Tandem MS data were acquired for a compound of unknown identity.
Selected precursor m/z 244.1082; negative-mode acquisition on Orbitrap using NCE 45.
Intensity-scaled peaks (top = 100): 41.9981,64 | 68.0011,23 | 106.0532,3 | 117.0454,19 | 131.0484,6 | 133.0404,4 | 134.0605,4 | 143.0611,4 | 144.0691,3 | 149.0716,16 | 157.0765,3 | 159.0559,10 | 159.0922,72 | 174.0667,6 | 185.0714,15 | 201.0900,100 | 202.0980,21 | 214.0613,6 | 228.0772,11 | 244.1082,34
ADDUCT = [M-H]-
FORMULA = C13H15N3O2
SMILES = O=C1CC(C)C(c2ccc(NC(C)=O)cc2)=NN1
